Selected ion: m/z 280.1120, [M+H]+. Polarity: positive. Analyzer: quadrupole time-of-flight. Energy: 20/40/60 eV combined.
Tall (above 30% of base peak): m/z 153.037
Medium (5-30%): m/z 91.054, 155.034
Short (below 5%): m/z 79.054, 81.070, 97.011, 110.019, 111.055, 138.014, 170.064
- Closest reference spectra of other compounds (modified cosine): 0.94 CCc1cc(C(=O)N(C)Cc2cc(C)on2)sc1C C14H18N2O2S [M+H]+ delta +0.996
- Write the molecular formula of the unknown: C13H17N3O2S
- Which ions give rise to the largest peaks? 153.037 C8H9OS+; 110.019 C6H6S+
- Deduced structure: CCc1cc(C(=O)NCCc2nc(C)no2)sc1C
